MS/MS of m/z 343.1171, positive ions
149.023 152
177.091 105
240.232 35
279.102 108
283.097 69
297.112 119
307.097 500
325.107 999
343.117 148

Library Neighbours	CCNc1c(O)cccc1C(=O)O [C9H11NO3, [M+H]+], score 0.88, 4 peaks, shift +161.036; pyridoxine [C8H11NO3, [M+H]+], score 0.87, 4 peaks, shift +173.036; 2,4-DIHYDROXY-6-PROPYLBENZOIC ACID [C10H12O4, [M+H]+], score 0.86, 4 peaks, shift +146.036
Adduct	[M+H-H2O]+
Candidate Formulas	C19H20O7 (-1.4 ppm), C10H22FN4O7P (-1.7 ppm), C15H17ClN8O (-2.8 ppm), C10H19F3N6O3S (+3.5 ppm); 53 CHNOPSFCl formulas within 5 ppm
Formula	C19H20O7
Precursor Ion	C19H19O6+
Neutral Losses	H2O (water) to 325.107, H4O2 (two waters) to 307.097
Class	Tetralins
Smiles	C123OC1(C(O)CC1(O)CC(C)CC(=O)C12)C(O)c1c(O)cccc1C3=O
Instrument	Orbitrap ID-X
Collision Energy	15% (normalized)
